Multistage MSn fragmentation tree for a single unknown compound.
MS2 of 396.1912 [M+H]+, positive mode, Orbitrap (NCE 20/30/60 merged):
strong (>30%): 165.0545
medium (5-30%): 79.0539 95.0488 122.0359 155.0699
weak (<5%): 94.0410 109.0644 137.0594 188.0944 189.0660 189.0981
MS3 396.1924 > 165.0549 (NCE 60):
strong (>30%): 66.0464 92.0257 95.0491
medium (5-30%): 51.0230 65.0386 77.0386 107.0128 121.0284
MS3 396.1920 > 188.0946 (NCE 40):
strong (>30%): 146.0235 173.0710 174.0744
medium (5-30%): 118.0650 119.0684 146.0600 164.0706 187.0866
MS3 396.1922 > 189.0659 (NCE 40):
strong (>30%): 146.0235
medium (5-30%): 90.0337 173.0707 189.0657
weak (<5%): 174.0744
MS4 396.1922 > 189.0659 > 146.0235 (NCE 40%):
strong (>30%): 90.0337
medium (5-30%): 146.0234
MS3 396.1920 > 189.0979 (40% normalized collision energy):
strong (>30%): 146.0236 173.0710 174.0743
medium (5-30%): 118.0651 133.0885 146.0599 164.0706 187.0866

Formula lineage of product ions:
C22H26N3O4+ -(C13H17N3O)-> C9H9O3+
C22H26N3O4+ -(C11H14NO3)-> C11H12N2O+
formula: C22H25N3O4
smiles: COc1ccc(C(=O)N2CCN(c3ccc4c(c3)CCC(=O)N4)CC2)cc1OC
name: vesnarinone
